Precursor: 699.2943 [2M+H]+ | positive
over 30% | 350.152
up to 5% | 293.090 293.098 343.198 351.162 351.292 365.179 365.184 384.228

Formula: C20H19N3O3
Fragments: 350.152 C20H20N3O3+
Rdbe: 13
Instrument: Bruker timsTOF Pro 2
Collision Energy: 20 eV
Ccs: 269.0
